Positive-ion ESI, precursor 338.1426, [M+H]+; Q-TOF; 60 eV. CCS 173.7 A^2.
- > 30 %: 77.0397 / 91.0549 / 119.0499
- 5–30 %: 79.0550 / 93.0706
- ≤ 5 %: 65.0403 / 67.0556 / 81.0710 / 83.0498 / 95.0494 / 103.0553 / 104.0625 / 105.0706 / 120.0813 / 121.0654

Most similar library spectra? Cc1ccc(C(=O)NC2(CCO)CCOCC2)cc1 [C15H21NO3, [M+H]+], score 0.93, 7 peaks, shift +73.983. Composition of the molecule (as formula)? C17H23NO4S. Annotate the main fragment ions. 120.0813 C8H10N+, 119.0499 C8H7O+, 93.0706 C7H9+, 91.0549 C7H7+, 81.0710 C6H9+, 79.0550 C6H7+, 77.0397 C6H5+. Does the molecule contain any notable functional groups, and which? amide; sulfone; benzene ring. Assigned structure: CS(=O)(=O)Cc1ccccc1CNC(=O)C1CC12CCOCC2.
